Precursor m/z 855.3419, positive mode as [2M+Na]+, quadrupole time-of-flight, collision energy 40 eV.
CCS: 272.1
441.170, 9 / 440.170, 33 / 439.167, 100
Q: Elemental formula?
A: C22H28N2O4S
